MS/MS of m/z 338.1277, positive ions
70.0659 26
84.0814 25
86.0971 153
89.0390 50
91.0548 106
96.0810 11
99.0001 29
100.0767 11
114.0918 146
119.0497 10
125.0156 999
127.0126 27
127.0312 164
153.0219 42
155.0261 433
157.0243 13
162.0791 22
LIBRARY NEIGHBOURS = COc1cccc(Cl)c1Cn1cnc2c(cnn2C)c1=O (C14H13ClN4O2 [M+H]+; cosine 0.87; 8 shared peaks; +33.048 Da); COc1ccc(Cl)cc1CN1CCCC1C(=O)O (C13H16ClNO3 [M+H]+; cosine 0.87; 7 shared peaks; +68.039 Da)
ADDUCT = [M+H]+
CANDIDATE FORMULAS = C15H12FN9 (+1.3 ppm), C16H20ClN3O3 (+3.3 ppm), C10H22ClF2N3O5 (-3.5 ppm), C11H18ClF2N7O (-7.5 ppm); 61 CHNOPSFCl formulas within 10 ppm
FORMULA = C16H20ClN3O3
FRAGMENTS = 155.0261 C8H8ClO+, 127.0312 C7H8Cl+, 125.0156 C7H6Cl+
DIAGNOSTIC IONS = 125.0156 = chlorobenzyl, 91.0548 = benzyl/tropylium
GROUPS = methoxy; tertiary amine; benzene ring; morpholine; aryl chloride
SMILES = COc1ccc(Cl)cc1Cc1noc(C2CN(C)CC(C)O2)n1
NAME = (2R,6R)-2-{3-[(5-chloro-2-methoxyphenyl)methyl]-1,2,4-oxadiazol-5-yl}-4,6-dimethylmorpholine
INSTRUMENT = Bruker timsTOF Pro 2
COLLISION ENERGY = 40 eV
CCS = 189.2
